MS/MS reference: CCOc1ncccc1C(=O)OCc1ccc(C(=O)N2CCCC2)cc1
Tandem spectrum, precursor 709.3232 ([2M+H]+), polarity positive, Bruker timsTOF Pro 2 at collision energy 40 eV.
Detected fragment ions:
major, over 30%: 355.1657	188.1075. moderate, 5 to 30%: 327.1332	234.1490. minor, up to 5%: 284.0919	160.1133.
